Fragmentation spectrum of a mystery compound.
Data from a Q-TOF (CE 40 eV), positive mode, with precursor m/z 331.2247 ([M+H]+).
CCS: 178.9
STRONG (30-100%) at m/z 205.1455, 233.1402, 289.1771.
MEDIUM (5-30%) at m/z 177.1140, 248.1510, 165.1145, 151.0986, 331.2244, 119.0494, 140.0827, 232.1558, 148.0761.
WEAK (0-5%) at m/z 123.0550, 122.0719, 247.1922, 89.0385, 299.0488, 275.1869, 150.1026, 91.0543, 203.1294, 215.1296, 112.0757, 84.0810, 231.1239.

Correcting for [M+H]+, the parent compound comes out at 331.2247 - 1.0073 = 330.2174 Da.
17 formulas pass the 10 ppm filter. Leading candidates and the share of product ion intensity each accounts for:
C17H26N6O +1.9 ppm, 99%
C17H34N2S2 +3.3 ppm, 35%
C16H30N2O5 +5.9 ppm, 29%
Unlike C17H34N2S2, C17H26N6O can explain m/z 205.1455, namely as C11H17N4+.
Formula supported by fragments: C17H26N6O, +1.9 ppm, RDBE 8.
Reading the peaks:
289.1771 C14H21N6O+, loss of propene (C3H6)
232.1558 C12H18N5+, loss of C5H9NO
205.1455 C11H17N4+, loss of C6H10N2O
177.1140 C9H13N4+, loss of C8H14N2O
165.1145 C8H13N4+, loss of C9H14N2O
151.0986 C7H11N4+, loss of C10H16N2O
140.0827 C6H10N3O+, loss of C11H17N3
Fragmentation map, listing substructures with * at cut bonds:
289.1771 *N(C)c1nc(C)cc(N2CCCC(c3nc(C)no3)C2)n1
177.1140 *N(*)c1cc(C)nc(N(C)C(C)C)n1
What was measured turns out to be Cc1cc(N2CCCC(c3nc(C)no3)C2)nc(N(C)C(C)C)n1, i.e. C17H26N6O.
